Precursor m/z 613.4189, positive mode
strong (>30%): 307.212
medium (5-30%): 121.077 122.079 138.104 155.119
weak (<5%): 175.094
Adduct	[2M+H]+
Formula	C16H26N4O2
Smiles	COCC1CCC(NC(=O)NC2CCCc3cn[nH]c32)CC1
Instrument	Bruker timsTOF Pro 2
Collision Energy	stepped 20/40/60 eV
Ccs	231.8
